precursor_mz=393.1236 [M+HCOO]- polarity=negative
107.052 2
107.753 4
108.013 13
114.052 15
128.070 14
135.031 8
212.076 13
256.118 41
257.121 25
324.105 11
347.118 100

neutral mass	348.1256
formula	C16H20N4O3S
fragments	347.118 C16H19N4O3S-; 212.076 C10H14NO2S-; 108.013 C2H6NO2S-
smiles	CN(C)S(=O)(=O)c1cccc2c1CCN(C(=O)Cn1ccnc1)C2
instrument	Bruker timsTOF Pro 2
collision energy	stepped 20/40/60 eV
ccs	187.3
